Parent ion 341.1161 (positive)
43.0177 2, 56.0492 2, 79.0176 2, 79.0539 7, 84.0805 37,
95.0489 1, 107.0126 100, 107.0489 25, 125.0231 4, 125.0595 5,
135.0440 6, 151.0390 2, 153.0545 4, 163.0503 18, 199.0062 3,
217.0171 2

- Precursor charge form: [M+H]+
- Formulas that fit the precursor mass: C18H17ClN4O (-0.8 ppm), C15H20N2O5S (-1.4 ppm), C14H26FO2PS2 (-2.2 ppm), C16H21FN2OS2 (+2.6 ppm), C13H17ClF4N4 (+3.0 ppm); 40 CHNOPSFCl formulas within 5 ppm
- Formula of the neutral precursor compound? C15H20N2O5S
- List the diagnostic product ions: 84.0805 = tetrahydropyridinium (piperidine type)
- Groups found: amide, sulfonamide, benzene ring, piperidine
- Proposed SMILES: C1(C(=O)NC)CCCCN1S(=O)(=O)c1cccc2c1OCCO2
- Which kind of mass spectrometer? Orbitrap ID-X
- Which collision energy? 60% (normalized)
